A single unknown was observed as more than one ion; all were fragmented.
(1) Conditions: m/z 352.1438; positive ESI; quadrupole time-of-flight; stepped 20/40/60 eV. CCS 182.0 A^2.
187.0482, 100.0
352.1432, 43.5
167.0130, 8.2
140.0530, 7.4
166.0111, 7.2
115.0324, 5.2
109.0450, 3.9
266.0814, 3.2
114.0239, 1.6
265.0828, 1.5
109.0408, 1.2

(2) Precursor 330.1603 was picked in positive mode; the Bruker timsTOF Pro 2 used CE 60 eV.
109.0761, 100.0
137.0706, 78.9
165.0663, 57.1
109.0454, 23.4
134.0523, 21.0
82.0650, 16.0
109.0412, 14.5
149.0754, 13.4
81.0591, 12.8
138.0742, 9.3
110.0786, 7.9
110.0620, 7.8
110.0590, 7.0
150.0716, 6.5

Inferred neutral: 329.1546 from 352.1438 as [M+Na]+; 329.1530 from 330.1603 as [M+H]+
- Chemical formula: C18H20FN3O2
- Assign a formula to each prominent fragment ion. from the [M+Na]+ precursor, 187.0482 C8H8N2NaO2+, 109.0450 C7H6F+
- Any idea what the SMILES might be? CC1c2c(F)cccc2CCN1C(=O)Nc1c(C)ccn(C)c1=O
